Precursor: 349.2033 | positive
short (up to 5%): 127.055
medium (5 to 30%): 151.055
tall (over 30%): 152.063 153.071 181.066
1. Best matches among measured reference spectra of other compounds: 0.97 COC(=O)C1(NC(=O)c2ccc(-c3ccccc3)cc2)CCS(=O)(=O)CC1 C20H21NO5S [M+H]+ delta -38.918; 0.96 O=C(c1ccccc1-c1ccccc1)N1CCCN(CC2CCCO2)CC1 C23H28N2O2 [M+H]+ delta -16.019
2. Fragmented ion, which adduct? [M+H]+
3. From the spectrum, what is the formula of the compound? C21H24N4O
4. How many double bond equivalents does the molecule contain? 12
5. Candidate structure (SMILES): CN(C)C(CNC(=O)c1ccc(-c2ccccc2)cc1)c1cnn(C)c1
6. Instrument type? Bruker timsTOF Pro 2
7. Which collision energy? 60 eV
8. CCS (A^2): 195.9
